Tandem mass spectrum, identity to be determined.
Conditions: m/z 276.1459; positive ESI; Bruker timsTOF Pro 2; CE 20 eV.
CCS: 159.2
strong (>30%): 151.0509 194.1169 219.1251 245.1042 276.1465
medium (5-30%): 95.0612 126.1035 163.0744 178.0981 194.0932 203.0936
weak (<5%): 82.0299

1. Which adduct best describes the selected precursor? [M+H]+
2. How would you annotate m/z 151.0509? C7H7N2O2+
3. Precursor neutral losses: CH5N (methylamine) to 245.1042
4. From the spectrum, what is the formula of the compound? C13H17N5O2
5. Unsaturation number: 8
6. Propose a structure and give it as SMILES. CN1C(=O)CC(NCc2ccno2)C1c1ccnn1C
7. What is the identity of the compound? (4R,5R)-1-methyl-5-(1-methyl-1H-pyrazol-5-yl)-4-{[(1,2-oxazol-5-yl)methyl]amino}pyrrolidin-2-one
